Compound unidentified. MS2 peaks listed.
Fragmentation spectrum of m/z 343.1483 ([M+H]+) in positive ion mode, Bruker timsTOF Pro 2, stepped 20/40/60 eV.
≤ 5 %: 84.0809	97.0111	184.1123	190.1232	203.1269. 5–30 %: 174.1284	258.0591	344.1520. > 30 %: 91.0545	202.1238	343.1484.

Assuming [M+H]+, subtracting the adduct gives 343.1483 - 1.0073 = 342.1410 Da for the neutral.
Mass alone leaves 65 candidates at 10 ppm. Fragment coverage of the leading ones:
C16H23FN2O3S -0.9 ppm, 86%
C19H22N2O2S +2.4 ppm, 84%
C9H20F2N8O2S +3.6 ppm, 86%
C14H23ClN6S +4.9 ppm, 86%
C16H20F2N2O4 +5.6 ppm, 86%
Spectrum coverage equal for C19H22N2O2S and C14H23ClN6S. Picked C19H22N2O2S, +2.4 ppm, RDBE 10.
Product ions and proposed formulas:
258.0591 C14H12NO2S+, loss of piperidine (C5H11N)
202.1238 C13H16NO+, loss of C6H7NOS
174.1284 C12H16N+, loss of C7H7NO2S
97.0111 C5H5S+, loss of C14H18N2O2
91.0545 C7H7+, loss of C12H16N2O2S; benzyl/tropylium
84.0809 C5H10N+, loss of C14H13NO2S; tetrahydropyridinium (piperidine type)
Give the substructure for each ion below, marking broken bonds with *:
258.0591 *C(=O)c1ccc(CNC(=O)Cc2ccsc2)cc1
202.1238 *Cc1ccc(C(=O)N2CCCCC2)cc1
97.0111 *Cc1ccsc1
91.0545 *Cc1ccc(*)cc1
So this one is N-{[4-(piperidine-1-carbonyl)phenyl]methyl}-2-(thiophen-3-yl)acetamide, C19H22N2O2S, with SMILES O=C(Cc1ccsc1)NCc1ccc(C(=O)N2CCCCC2)cc1.
